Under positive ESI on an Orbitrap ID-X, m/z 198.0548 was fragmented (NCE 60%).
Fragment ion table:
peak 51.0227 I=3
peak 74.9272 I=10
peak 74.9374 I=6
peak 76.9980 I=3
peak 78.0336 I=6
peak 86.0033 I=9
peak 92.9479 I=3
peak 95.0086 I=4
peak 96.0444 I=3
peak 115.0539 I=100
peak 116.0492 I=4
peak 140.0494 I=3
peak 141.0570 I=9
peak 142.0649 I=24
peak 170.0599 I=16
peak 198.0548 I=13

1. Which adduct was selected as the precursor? [M+H-H2O]+
2. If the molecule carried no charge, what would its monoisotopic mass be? 215.0582
3. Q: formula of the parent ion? C12H8NO2+
4. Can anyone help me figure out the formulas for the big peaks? 170.0599 C11H8NO+; 142.0649 C10H8N+; 141.0570 C10H7N+
5. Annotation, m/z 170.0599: C11H8NO+
6. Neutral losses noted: CO (carbon monoxide) to 170.0599
7. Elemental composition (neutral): C12H9NO3
8. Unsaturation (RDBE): 9
9. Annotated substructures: carboxylic acid, benzene ring, pyridine
10. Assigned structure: O=C(O)c1ncccc1Oc1ccccc1
